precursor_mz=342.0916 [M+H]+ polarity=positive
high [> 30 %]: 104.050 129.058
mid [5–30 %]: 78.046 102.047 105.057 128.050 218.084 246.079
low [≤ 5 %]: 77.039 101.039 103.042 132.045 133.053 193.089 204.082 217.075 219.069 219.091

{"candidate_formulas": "C17H12F5NO (+1.2 ppm), C17H15N3O3S (+2.7 ppm), C18H16NO4P (+7.7 ppm), C16H14F3NO4 (-9.3 ppm); 86 CHNOPSFCl formulas within 10 ppm", "formula": "C17H15N3O3S", "fragments": "129.058 C9H7N+, 105.057 C7H7N+, 104.050 C7H6N+", "smiles": "CN(c1ccccc1C(N)=O)S(=O)(=O)c1cccc2ncccc12", "name": "2-(N-methylquinoline-5-sulfonamido)benzamide", "instrument": "Bruker timsTOF Pro 2", "collision_energy": "60 eV", "ccs": "169.8"}
